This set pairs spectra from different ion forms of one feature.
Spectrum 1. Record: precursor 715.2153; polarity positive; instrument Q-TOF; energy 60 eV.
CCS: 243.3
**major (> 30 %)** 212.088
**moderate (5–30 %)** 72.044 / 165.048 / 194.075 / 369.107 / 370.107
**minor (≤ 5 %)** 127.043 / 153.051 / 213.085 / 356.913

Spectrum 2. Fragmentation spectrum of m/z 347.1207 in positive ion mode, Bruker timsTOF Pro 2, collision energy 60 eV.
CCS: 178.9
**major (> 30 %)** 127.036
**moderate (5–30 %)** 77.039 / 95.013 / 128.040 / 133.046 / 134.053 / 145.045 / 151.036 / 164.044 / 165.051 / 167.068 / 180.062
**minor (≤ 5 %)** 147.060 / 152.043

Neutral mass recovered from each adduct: 346.1130 from 715.2153 as [2M+Na]+, 346.1134 from 347.1207 as [M+H]+.
formula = C18H16F2N2O3
fragments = from the [2M+Na]+ precursor, 212.088 C11H12F2NO+, 194.075 C9H11F2NNa+, 72.044 C3H6NO+
smiles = OC1CC(c2cc(F)ccc2F)N(Cc2cc(-c3ccco3)on2)C1
